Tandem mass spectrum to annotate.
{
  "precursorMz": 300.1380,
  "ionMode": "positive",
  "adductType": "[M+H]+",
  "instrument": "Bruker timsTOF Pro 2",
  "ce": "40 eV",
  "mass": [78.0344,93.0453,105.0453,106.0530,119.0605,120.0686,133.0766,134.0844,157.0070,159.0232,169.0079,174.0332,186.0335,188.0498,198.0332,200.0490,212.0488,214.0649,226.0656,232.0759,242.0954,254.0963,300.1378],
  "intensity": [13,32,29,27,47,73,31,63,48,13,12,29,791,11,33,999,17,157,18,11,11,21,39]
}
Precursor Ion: C13H22N3O3S+
Formula: C13H21N3O3S
Rdbe: 5
Groups: aniline nitrogen; sulfonamide; pyridine
Smiles: CC(C)C1CN(c2ccc(S(N)(=O)=O)cn2)CCCO1
